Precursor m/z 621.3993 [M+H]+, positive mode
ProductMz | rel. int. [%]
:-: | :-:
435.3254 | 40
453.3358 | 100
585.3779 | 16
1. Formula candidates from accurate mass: C30H61N4O3PS2 (-0.4 ppm), C35H56O9 (-0.7 ppm), C39H54ClFN2O (+1.9 ppm), C23H51F3N10O6 (-4.0 ppm), C37H48N8O (-5.0 ppm); 134 CHNOPSFCl formulas within 5 ppm
2. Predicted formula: C35H56O9
3. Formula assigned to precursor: C35H57O9+
4. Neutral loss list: H4O2 (two waters) to 585.3779
5. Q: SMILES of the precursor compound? CC1CC2OC3(OC2C(C)(C)O)C1C1(C)CCC24CC25CCC(OC2OCC(O)C(O)C2O)C(C)(C)C5CCC4C1(C)C3O
6. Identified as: Cimigenol 3-O-beta-D-xylopyranoside
7. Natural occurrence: Actaea racemosa, Actaea cimicifuga and others
8. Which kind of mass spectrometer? Orbitrap ID-X
9. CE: 15% (normalized)
